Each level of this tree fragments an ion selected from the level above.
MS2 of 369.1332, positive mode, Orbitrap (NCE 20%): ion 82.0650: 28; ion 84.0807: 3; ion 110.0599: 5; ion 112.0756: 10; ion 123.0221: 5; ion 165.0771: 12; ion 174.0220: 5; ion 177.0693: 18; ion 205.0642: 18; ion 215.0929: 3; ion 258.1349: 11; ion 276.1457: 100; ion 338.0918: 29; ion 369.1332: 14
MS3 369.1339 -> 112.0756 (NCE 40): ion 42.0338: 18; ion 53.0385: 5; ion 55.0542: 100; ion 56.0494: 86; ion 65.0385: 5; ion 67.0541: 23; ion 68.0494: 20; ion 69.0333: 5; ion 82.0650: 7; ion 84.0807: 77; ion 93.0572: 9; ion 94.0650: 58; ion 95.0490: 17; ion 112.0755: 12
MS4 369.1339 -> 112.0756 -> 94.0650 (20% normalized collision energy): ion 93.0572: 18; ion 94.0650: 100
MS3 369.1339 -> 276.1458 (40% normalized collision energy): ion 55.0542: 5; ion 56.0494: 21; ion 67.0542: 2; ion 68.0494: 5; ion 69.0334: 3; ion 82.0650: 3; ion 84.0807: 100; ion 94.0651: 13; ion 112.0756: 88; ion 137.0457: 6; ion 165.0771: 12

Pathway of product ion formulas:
C14H21N6O4S+ -(CH3NO2S)-> C13H18N5O2+
State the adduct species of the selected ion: [M+H]+
Formula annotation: C14H20N6O4S
Structure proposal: CCOc1cnc(-c2noc(C3CCN(S(=O)(=O)NC)CC3)n2)cn1
